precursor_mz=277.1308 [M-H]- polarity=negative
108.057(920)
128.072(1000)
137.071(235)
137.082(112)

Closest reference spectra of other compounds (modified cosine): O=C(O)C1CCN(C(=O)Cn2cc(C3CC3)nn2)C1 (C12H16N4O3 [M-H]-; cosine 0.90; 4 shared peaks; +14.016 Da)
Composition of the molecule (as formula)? C13H18N4O3
Peak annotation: 137.082 C6H9N4-, 128.072 C6H10NO2-, 108.057 C5H6N3-
Detected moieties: carboxylic acid, amide, pyrrolidine
Give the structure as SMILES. CC1(C(=O)O)CCN(C(=O)Cn2cc(C3CC3)nn2)C1
Instrument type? Bruker timsTOF Pro 2
Energy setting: 60 eV
CCS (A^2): 167.4
